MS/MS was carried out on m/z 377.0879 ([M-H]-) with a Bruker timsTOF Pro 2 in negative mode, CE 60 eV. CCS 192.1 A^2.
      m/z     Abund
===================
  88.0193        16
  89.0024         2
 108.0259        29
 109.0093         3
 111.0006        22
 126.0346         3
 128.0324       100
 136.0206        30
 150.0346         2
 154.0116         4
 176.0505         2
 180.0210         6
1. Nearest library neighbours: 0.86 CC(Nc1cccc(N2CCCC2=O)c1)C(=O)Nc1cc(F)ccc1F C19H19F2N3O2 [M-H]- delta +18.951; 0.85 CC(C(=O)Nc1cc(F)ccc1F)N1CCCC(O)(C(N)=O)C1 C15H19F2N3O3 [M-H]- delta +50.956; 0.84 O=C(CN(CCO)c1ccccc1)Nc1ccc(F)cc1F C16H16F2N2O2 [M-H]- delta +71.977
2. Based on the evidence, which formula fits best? C19H17ClF2N2O2
3. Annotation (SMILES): O=C(Nc1cc(F)ccc1F)C1CCCN(C(=O)c2ccc(Cl)cc2)C1
